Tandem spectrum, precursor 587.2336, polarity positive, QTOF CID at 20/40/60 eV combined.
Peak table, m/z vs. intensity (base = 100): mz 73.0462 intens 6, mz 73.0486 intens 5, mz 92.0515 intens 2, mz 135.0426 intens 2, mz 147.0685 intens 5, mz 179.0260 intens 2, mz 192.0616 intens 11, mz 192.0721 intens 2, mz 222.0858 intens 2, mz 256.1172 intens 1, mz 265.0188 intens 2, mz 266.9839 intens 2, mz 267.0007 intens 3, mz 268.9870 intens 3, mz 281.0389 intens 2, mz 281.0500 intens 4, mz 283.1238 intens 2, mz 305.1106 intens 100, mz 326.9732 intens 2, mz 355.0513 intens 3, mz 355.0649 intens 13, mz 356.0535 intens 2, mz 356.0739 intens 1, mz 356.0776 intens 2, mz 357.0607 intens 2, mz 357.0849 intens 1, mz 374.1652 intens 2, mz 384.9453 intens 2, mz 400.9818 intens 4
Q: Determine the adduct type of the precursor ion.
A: [2M+Na]+
Q: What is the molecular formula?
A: C13H18N2O5
Q: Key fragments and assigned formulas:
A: 305.1106 C13H18N2NaO5+
Q: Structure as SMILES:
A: Cc1noc(C)c1C(C)C(=O)N1CCOCC1C(=O)O
